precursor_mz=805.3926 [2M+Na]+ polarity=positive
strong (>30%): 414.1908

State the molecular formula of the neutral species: C22H25N5O2. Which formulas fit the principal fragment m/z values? 414.1908 C22H25N5NaO2+. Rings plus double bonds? 13. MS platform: Bruker timsTOF Pro 2. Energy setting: 60 eV. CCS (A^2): 286.2.
